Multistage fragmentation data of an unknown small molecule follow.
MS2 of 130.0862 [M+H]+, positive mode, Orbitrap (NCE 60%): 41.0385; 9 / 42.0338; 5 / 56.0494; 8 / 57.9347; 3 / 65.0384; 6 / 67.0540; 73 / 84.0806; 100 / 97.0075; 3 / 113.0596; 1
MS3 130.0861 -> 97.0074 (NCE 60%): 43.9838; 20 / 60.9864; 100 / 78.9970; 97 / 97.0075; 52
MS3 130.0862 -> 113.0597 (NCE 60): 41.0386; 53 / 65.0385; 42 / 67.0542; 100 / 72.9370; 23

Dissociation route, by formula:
C6H12NO2+ -(H3N)-> C6H9O2+
FORMULA: C6H11NO2
NP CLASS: Amino acids and Peptides > Small peptides > Aminoacids
SMILES: NC1(C(=O)O)CCCC1
NAME: cycloleucine
